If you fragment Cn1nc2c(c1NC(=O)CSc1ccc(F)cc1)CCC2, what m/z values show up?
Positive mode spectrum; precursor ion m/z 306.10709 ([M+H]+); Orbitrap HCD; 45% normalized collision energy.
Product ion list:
94.06513, 0.04; 97.07602, 0.03; 107.06036, 0.17; 108.05561, 0.07; 108.06820, 0.08; 109.05225, 0.03; 109.07600, 0.22; 110.07132, 0.07; 111.09166, 0.04; 120.06822, 0.03; 121.07606, 0.17; 136.08696, 0.54; 137.09482, 0.12; 138.10261, 1.00; 139.08662, 0.04; 141.01692, 0.23; 150.10266, 0.14; 164.08203, 0.08; 178.09772, 0.12; 306.10757, 0.08
